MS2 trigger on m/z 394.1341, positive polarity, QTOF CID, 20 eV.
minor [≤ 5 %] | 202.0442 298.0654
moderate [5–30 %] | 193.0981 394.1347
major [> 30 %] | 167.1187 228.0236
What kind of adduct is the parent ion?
[M+H]+
Exact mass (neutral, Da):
393.1259
Give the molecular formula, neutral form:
C20H19N5O2S
Determine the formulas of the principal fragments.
228.0236 C11H6N3OS+; 193.0981 C10H13N2O2+; 167.1187 C9H15N2O+
Anyone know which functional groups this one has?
amide; nitrile; benzene ring; pyrazole; thiazole
Proposed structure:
N#Cc1ccc(-c2csc(NC(=O)C3CCOC3c3ccnn3CC)n2)cc1
